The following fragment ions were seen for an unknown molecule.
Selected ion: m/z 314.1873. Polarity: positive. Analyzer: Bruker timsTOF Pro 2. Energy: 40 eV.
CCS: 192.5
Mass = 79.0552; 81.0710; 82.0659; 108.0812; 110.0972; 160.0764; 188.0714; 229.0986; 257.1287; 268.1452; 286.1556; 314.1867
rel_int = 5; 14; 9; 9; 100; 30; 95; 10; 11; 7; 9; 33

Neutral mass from [M+H]+: 314.1873 - 1.0073 = 313.1800 Da.
Candidates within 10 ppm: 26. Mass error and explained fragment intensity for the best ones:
C18H23N3O2 +3.2 ppm, 95%
C8H21F2N9O2 +4.5 ppm, 92%
C13H24ClN7 +5.9 ppm, 92%
Since C18H23N3O2 explains more fragment intensity than any rival, it was chosen (+3.2 ppm, RDBE 9).
Given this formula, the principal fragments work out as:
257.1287 C15H17N2O2+, loss of C3H7N
188.0714 C11H10NO2+, loss of C7H14N2
160.0764 C10H10NO+, loss of C8H14N2O
110.0972 C7H12N+, loss of C11H12N2O2
81.0710 C6H9+, loss of C12H15N3O2
Q: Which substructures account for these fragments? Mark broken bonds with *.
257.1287 *C(=O)c1ccc(C(=O)NC23CCCN(CC2)C3)cc1
188.0714 *C(=O)c1ccc(C(=O)NC2CC2)cc1
160.0764 *c1ccc(C(=O)NC2CC2)cc1
110.0972 *C12CCCN(CC1)C2
Conclusion: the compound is O=C(NC1CC1)c1ccc(C(=O)NC23CCCN(CC2)C3)cc1, formula C18H23N3O2.
